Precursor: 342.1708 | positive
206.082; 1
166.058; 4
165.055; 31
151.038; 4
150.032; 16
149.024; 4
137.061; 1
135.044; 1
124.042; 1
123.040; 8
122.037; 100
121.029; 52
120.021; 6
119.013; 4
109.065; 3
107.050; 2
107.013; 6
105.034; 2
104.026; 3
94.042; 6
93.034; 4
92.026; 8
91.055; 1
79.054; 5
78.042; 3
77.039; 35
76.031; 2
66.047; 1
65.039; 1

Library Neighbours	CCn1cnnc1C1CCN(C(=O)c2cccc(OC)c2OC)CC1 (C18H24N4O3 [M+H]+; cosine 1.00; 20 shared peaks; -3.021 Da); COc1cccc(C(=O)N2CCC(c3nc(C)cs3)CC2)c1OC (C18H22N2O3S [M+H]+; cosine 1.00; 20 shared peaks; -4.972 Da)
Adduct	[M+H]+
Formula	C20H23NO4
Fragments	122.037 C7H6O2+, 121.029 C7H5O2+, 77.039 C6H5+
Diagnostic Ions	77.039 = phenyl
Smiles	COc1cccc(C(=O)N2CCC(Oc3ccccc3)CC2)c1OC
Instrument	Bruker timsTOF Pro 2
Collision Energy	60 eV
Ccs	183.6
